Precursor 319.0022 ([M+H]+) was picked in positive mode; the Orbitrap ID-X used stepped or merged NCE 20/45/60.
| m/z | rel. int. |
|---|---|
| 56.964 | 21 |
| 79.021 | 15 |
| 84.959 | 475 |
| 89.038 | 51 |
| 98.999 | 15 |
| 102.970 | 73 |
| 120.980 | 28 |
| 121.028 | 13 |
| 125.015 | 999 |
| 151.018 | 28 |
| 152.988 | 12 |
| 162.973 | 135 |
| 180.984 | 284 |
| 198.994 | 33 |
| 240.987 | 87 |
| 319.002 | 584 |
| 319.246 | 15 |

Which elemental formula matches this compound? C11H6ClF3N4S. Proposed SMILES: FC(F)(F)c1nnc2sc(Cc3ccccc3Cl)nn12.
